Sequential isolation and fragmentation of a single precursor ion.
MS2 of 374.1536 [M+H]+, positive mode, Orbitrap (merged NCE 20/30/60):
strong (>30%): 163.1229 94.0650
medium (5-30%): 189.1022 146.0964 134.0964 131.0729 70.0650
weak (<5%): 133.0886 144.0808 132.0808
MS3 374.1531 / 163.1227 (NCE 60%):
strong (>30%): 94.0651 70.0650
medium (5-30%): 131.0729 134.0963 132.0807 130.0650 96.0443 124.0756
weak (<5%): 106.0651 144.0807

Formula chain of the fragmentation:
C19H24N3O3S+, minus C9H9NO3S gives C10H15N2+
Which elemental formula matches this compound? C19H23N3O3S. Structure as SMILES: O=S(C)(=O)c1ccc(CNC(=O)N2CCCC2c2cccc(C)n2)cc1.
